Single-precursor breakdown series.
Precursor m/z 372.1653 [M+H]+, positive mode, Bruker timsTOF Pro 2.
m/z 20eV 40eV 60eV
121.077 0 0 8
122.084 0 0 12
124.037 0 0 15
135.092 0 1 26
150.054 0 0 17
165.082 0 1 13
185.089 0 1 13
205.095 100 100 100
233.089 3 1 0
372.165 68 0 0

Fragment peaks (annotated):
205.095 C9H12F3N2+, 185.089 C9H11F2N2+, 165.082 C9H10FN2+
MolecularFormula:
C16H20F3N5O2
Candidate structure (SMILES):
Cc1nn(CC(F)(F)F)c(C)c1C(C)C(=O)NCc1nc(C2CC2)no1
